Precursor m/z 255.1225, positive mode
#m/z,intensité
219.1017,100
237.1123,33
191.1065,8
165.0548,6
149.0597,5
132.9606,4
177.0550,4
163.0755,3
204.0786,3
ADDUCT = [M+H]+
NEUTRAL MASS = 254.1154
CANDIDATE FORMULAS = C7H11FN10 (0.0 ppm), C11H20F2O2S (+0.1 ppm), C13H18O5 (-0.8 ppm); 8 CHNOPSFCl formulas within 5 ppm
FORMULA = C13H18O5
FRAGMENTS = 237.1123 C13H17O4+, 219.1017 C13H15O3+, 191.1065 C12H15O2+, 165.0548 C9H9O3+, 149.0597 C9H9O2+
CLASS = Organooxygen compounds / Carbonyl compounds
GROUPS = ketone, phenol, alcohol, methoxy, benzene ring
SMILES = CCCC(=O)c1c(OC)cc(O)c(CCO)c1O
NAME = Phomalone
REPORTED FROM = Leptosphaeria etheridgei
INSTRUMENT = Orbitrap ID-X
COLLISION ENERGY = NCE 30
